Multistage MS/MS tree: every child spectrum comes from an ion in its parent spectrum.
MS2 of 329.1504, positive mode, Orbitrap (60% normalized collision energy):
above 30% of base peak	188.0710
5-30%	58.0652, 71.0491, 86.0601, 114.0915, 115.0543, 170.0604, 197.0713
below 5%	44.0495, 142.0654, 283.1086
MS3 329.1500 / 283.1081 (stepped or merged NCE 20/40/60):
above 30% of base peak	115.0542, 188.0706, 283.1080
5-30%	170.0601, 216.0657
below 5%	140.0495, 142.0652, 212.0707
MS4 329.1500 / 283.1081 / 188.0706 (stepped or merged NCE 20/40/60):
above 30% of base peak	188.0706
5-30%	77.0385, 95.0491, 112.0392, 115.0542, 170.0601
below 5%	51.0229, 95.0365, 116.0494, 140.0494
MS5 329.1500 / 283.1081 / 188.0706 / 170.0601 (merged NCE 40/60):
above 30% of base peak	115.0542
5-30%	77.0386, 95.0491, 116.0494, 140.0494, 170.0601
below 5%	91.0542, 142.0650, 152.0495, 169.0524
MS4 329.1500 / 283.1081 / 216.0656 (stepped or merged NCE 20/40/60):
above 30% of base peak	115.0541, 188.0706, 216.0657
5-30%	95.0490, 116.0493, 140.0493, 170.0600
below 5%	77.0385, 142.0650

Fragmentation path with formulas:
C18H21N2O4+, minus C2H6O gives C16H15N2O3+, minus C5H5NO gives C11H10NO2+, minus H2O gives C11H8NO+
C18H21N2O4+, minus C2H6O gives C16H15N2O3+, minus C4H5N gives C12H10NO3+
{"adduct": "[M+H]+", "formula": "C18H20N2O4", "smiles": "O=C(c1cc(Oc2ccccc2)ccn1)N1CCOCC1CCO"}
